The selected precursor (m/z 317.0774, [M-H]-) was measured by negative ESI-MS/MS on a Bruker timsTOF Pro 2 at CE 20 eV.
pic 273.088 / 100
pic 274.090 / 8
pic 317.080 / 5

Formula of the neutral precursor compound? C15H14N2O6. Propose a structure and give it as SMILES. O=C(NCc1ccc2c(c1)OCCCO2)c1cc(C(=O)O)on1.
